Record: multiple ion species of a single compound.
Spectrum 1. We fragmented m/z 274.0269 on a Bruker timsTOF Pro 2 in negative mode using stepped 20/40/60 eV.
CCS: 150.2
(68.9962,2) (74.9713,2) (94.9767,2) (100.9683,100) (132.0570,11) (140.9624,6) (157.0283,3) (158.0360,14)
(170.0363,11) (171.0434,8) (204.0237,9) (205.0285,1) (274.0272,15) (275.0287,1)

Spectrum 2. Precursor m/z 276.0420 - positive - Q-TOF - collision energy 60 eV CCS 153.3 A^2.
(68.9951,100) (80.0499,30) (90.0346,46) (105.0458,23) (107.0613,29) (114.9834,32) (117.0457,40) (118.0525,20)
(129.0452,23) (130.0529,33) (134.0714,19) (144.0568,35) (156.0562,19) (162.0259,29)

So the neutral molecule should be 275.0342 from 274.0269 as [M-H]-; 275.0347 from 276.0420 as [M+H]+.
What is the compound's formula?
C10H8F3N3OS
Q: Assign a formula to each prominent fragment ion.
from the [M-H]- precursor, 204.0237 C9H6N3OS-, 158.0360 C8H4N3O-, 140.9624 C3F3OS-, 132.0570 C7H6N3-, 100.9683 CF3S-
Structure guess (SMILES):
O=C(CSC(F)(F)F)Nc1cccc2cn[nH]c12
